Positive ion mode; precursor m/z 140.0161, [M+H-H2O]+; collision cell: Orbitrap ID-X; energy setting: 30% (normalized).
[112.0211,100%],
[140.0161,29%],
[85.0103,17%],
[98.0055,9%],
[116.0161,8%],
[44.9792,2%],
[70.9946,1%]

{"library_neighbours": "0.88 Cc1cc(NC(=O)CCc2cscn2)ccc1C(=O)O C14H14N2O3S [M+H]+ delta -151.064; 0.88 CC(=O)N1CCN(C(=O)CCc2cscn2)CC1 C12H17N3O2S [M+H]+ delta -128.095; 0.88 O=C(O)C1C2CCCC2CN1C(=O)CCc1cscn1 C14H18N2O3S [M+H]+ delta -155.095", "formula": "C6H7NO2S", "smiles": "O=C(O)CCc1cscn1"}
